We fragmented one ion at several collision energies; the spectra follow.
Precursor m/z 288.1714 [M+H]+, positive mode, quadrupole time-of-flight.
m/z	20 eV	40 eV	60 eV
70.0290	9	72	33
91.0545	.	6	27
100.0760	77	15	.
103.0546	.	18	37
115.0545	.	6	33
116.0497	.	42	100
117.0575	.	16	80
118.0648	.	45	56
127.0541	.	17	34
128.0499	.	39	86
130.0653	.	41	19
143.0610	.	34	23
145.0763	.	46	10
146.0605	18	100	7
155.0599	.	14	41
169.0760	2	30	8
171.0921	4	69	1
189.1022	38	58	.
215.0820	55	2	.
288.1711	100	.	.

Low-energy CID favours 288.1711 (C16H22N3O2+), whereas high-energy CID favours 116.0497 (C8H6N+).
Annotate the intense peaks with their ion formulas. 215.0820 C12H11N2O2+, 189.1022 C11H13N2O+, 171.0921 C11H11N2+, 169.0760 C11H9N2+, 155.0599 C10H7N2+, 146.0605 C9H8NO+, 145.0763 C9H9N2+, 143.0610 C9H7N2+. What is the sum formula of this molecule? C16H21N3O2. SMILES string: CC(C)N(C)C(=O)N1CCOC(c2cccc(C#N)c2)C1. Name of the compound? 2-(3-cyanophenyl)-N-methyl-N-(propan-2-yl)morpholine-4-carboxamide.
